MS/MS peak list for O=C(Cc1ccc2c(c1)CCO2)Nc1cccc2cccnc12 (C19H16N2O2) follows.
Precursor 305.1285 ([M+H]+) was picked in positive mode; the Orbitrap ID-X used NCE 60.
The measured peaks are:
mz,intensity
105.0702,6
133.0653,100
145.0767,58
